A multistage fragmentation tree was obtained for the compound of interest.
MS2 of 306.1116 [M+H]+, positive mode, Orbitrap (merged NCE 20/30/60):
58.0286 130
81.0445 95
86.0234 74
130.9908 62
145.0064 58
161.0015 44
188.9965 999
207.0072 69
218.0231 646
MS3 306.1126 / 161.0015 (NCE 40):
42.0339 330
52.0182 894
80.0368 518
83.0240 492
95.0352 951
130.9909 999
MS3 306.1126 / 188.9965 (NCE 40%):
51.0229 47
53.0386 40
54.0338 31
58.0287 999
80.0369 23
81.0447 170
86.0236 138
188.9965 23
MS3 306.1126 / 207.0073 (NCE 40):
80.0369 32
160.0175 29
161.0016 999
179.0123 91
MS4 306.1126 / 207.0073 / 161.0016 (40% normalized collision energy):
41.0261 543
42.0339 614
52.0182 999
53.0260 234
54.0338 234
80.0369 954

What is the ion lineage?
C11H20N3O5S+, minus C7H15NO2 gives C4H5N2O3S+
C11H20N3O5S+, minus C6H15NO gives C5H5N2O4S+
formula	C11H19N3O5S
smiles	CC(C)C(C)(O)CNS(=O)(=O)c1cnn(CC(=O)O)c1
